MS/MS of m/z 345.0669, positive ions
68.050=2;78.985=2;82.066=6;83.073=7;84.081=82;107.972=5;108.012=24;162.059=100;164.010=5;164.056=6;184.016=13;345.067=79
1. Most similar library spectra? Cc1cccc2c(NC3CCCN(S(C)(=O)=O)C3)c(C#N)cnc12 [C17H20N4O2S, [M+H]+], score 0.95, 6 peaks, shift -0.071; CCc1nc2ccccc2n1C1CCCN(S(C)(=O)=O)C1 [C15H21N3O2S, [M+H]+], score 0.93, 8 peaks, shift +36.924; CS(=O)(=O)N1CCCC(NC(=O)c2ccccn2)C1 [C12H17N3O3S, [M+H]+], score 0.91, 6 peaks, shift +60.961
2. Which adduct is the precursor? [M+H]+
3. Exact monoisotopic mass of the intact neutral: 344.0589
4. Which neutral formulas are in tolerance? C7H16F4N4O3S2 (-1.1 ppm), C10H15F3N4O2S2 (+2.2 ppm), C11H18ClFN2O5S (-3.7 ppm); 121 CHNOPSFCl formulas within 10 ppm
5. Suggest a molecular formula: C10H15F3N4O2S2
6. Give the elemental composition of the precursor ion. C10H16F3N4O2S2+
7. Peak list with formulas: 184.016 C4H5F3N3S+, 162.059 C6H12NO2S+, 108.012 C2H6NO2S+, 84.081 C5H10N+, 83.073 C5H9N+
8. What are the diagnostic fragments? 84.081 = tetrahydropyridinium (piperidine type)
9. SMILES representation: CN(c1nc(C(F)(F)F)ns1)C1CCN(S(C)(=O)=O)CC1
10. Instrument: Bruker timsTOF Pro 2
11. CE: 20/40/60 eV combined
12. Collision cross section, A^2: 163.2
